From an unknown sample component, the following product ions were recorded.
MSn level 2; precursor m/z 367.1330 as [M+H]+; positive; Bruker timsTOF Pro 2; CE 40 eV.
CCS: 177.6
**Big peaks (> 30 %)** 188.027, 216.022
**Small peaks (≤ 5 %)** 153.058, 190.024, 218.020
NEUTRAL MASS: 366.1247
PRECURSOR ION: C20H20ClN4O+
FRAGMENTS: 216.022 C12H7ClNO+; 188.027 C11H7ClN+
FORMULA: C20H19ClN4O
RDBE: 13
GROUPS: amide, benzene ring, pyridine, piperidine, pyrazole, aryl chloride
SMILES: O=C(c1cc(-c2ccccn2)ccc1Cl)N1CCC(c2ccn[nH]2)CC1
